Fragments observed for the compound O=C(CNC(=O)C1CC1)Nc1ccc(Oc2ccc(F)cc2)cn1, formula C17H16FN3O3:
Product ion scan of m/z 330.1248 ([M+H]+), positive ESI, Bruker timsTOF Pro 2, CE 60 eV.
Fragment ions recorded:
strong (>30%): 133.0455 94.0535 205.0777
medium (5-30%): 188.0517 [C11H7FNO+] 217.0762 140.0501 160.0578 [C10H7FN+] 93.0454 69.0352 [C4H5O+] 83.0307 [C5H4F+]
weak (<5%): 111.0252 [C6H4FO+] 106.0510 67.0425 [C4H5N+] 78.0357 246.0777 245.0733 [C13H10FN2O2+] 158.0411 [C10H5FN+] 95.0292 [C6H4F+] 95.0499 134.0407
